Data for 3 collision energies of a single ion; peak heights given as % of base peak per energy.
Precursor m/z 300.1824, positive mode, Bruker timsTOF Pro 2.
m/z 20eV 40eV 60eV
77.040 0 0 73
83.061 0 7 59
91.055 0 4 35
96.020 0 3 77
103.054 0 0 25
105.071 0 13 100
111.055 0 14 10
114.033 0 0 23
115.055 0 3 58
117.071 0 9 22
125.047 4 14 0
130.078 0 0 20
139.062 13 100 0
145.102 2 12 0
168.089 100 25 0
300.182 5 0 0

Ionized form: [M+H]+. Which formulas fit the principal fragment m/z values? 168.089 C6H10N5O+, 145.102 C11H13+, 139.062 C5H7N4O+, 130.078 C10H10+, 125.047 C4H5N4O+, 117.071 C9H9+, 115.055 C9H7+, 114.033 C8H4N+. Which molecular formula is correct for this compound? C16H21N5O. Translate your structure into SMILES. CC1(C)CN(C(=O)c2cn(CCN)nn2)C1c1ccccc1.
